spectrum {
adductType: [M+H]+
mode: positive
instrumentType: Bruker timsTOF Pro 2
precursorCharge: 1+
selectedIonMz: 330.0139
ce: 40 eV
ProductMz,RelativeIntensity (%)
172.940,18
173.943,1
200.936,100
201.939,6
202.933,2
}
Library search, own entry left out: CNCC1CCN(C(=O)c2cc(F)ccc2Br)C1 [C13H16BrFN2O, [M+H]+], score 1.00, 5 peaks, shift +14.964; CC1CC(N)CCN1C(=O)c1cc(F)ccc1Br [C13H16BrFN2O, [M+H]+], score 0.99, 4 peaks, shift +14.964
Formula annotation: C13H13BrFNO3
Which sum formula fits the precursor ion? C13H14BrFNO3+
Peak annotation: 200.936 C7H3BrFO+, 172.940 C6H3BrF+
Functional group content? carboxylic acid; amide; benzene ring; aryl fluoride; aryl bromide
Assigned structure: O=C(NC1(C(=O)O)CCCC1)c1cc(F)ccc1Br
Which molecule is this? 1-(2-bromo-5-fluorobenzamido)cyclopentane-1-carboxylic acid
